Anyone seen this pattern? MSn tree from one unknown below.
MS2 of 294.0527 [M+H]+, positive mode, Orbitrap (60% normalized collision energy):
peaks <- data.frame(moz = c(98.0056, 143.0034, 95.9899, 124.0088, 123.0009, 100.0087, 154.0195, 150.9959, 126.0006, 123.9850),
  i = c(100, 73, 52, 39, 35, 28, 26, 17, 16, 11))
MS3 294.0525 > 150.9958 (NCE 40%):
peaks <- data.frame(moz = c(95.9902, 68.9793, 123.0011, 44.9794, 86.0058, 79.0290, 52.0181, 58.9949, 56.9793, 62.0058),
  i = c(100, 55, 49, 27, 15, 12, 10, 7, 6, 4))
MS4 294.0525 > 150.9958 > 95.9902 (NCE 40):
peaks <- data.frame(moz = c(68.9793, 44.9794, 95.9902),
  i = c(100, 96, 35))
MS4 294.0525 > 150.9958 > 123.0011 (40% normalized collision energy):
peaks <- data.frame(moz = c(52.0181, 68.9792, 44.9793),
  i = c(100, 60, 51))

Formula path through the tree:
C10H11F3N3O2S+ -(C4H8F3NO)-> C6H3N2OS+ -(C2HNO)-> C4H2NS+
C10H11F3N3O2S+ -(C4H8F3NO)-> C6H3N2OS+ -(CO)-> C5H3N2S+
{"formula": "C10H10F3N3O2S", "smiles": "CC(O)(CNC(=O)c1csc2cncn12)C(F)(F)F"}
